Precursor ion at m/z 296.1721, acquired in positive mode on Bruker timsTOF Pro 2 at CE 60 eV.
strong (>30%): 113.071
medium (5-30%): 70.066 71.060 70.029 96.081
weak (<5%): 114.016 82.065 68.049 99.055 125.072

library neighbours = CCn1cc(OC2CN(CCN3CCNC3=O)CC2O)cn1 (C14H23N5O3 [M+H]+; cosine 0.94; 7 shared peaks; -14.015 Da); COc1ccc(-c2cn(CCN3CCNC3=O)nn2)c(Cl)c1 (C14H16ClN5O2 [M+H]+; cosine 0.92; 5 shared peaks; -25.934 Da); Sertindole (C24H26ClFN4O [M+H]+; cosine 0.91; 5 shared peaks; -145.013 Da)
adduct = [M+H]+
neutral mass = 295.1644
candidate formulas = C13H21N5O3 (+1.3 ppm), C8H22ClN9O (+4.2 ppm), C11H26N3O4P (-4.3 ppm), C12H25NO7 (+5.8 ppm), C13H24ClF2N3 (+7.3 ppm); 12 CHNOPSFCl formulas within 10 ppm
formula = C13H21N5O3
precursor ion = C13H22N5O3+
smiles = Cn1cc(OC2CN(CCN3CCNC3=O)CC2O)cn1
